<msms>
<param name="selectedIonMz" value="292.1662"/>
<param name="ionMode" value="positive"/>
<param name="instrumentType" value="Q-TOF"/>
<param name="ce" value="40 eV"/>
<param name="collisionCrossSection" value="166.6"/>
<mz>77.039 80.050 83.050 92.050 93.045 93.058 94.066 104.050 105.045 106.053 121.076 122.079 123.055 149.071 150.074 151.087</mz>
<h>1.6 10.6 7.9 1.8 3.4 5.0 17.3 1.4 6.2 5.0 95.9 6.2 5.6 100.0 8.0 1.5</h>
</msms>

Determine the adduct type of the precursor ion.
[M+H]+
Neutral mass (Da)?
291.1583
State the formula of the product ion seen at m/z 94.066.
C6H8N+
Assigned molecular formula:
C15H21N3O3
Equivalents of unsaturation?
7
Translate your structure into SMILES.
Cn1ncc(C(=O)N2CCOC3(CCOC3)C2)c1C1CC1
